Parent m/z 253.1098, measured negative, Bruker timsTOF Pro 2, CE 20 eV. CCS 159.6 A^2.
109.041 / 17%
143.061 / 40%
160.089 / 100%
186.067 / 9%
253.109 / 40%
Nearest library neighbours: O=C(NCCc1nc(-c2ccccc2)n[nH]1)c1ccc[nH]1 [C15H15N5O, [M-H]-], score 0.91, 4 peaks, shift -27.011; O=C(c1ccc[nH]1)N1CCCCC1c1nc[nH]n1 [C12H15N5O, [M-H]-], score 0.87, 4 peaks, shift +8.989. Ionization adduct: [M-H]-. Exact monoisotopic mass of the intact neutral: 254.1168. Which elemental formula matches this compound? C14H14N4O. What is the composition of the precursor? C14H13N4O-. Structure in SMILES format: O=C(NC(C)c1nc2ccccc2[nH]1)c1ccc[nH]1.
